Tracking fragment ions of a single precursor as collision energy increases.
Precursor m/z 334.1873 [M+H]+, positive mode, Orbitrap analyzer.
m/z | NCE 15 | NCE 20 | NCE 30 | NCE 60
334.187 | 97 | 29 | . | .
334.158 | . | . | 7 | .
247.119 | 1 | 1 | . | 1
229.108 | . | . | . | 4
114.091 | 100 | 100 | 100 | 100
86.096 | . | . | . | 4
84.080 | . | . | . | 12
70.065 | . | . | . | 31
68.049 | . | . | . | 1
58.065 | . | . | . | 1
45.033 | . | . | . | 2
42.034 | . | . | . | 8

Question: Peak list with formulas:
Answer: 114.091 C6H12NO+; 84.080 C5H10N+; 70.065 C4H8N+
Question: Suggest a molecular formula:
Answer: C16H23N5O3
Question: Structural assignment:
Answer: Cc1cnc2c(c1NCCN1CCOCC1)c(=O)n(C)c(=O)n2C
